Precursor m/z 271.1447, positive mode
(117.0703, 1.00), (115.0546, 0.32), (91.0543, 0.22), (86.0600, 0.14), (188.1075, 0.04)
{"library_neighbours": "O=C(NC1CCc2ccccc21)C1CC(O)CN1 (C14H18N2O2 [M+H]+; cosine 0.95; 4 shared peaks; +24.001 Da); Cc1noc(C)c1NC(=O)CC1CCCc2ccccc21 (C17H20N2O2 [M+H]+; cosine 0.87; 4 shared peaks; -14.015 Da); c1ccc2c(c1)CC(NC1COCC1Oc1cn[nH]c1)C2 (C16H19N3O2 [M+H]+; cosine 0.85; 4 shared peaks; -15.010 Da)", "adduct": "[M+H-NH3]+", "formula": "C16H21N3O2", "fragments": "117.0703 C9H9+; 115.0546 C9H7+; 91.0543 C7H7+; 86.0600 C4H8NO+", "smiles": "Cc1noc(C)c1N(C)C(=O)CCC(N)c1ccccc1", "name": "4-amino-N-(3,5-dimethyl-1,2-oxazol-4-yl)-N-methyl-4-phenylbutanamide", "instrument": "Bruker timsTOF Pro 2", "collision_energy": "40 eV", "ccs": "163.3"}
